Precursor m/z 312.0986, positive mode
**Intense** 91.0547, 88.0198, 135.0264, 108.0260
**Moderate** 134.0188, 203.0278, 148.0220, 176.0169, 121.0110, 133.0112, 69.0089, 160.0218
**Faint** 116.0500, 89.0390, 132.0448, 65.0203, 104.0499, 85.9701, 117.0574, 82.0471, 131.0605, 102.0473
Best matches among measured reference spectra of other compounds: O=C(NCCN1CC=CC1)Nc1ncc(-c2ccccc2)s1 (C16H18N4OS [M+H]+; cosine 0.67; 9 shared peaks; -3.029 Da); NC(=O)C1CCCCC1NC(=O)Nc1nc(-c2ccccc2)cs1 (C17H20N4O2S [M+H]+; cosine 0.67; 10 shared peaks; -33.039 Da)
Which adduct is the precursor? [M+H]+
MolecularFormula: C14H15F2N3OS
Key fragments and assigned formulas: 203.0278 C10H7N2OS+; 108.0260 C3H4F2NO+; 88.0198 C3H3FNO+
Structure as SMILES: CCN(CC(F)F)C(=O)Nc1ncc(-c2ccccc2)s1
Instrument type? Bruker timsTOF Pro 2
CE: 60 eV
CCS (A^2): 169.8
